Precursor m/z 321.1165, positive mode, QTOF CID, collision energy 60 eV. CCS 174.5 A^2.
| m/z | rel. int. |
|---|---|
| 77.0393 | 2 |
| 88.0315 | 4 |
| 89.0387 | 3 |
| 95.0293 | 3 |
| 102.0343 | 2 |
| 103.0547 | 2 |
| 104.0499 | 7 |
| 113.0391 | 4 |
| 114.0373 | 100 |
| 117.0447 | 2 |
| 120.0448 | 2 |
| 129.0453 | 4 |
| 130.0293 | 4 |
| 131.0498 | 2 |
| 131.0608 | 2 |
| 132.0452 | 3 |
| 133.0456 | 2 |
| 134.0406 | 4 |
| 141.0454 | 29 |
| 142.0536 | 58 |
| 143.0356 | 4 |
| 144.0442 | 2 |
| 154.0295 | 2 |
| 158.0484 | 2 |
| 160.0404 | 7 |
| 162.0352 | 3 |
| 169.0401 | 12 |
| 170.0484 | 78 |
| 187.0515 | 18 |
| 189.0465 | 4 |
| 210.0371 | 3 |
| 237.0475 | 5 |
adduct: [M+H]+
formula: C15H14F2N4O2
smiles: CC(C#N)CNC(=O)c1c[nH]nc1-c1cccc(OC(F)F)c1
